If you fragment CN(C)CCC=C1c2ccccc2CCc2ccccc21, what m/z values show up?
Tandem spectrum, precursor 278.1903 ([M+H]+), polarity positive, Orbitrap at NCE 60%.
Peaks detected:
84.0804 180 C5H10N+
91.0540 999 C7H7+
105.0697 640 C8H9+
115.0542 162 C9H7+
117.0697 548 C9H9+
178.0777 187 C14H10+
191.0857 435 C15H11+
203.0855 231 C16H11+
